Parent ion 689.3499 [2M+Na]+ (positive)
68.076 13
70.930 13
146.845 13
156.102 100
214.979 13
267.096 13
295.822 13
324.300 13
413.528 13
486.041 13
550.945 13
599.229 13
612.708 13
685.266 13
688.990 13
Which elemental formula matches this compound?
C16H23N5O3
Structure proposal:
Cc1nocc1C(=O)NC1CCCCC1Cc1nn(C)c(=O)n1C
Instrument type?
Bruker timsTOF Pro 2
Energy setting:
60 eV
CCS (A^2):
243.6
